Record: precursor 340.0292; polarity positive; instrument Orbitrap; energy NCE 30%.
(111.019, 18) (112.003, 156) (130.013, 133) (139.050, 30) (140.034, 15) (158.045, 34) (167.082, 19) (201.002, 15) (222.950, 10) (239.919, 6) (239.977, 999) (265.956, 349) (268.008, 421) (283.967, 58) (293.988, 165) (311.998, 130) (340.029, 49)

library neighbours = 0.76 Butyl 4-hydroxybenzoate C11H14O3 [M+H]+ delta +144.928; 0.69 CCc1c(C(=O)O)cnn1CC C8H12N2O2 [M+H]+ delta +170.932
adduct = [M+H]+
formula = C13H14BrN3O3
groups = amide; pyridine; aryl bromide
smiles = CCOc1nc(C(=O)N(CC)c2ccc(Br)cn2)co1
name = N-(5-bromopyridin-2-yl)-2-ethoxy-N-ethyl-1,3-oxazole-4-carboxamide
